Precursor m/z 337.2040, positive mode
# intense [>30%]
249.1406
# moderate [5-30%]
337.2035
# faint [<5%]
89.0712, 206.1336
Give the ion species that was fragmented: [M+H]+
Formula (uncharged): C17H25FN4O2
Can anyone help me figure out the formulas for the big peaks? 249.1406 C14H18FN2O+
Double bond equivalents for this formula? 7
Structure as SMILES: C(=O)(NCCC(N)=O)NCC1CCN(Cc2ccccc2F)CC1
Instrument: Bruker timsTOF Pro 2
Energy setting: 20 eV
CCS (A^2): 176.6
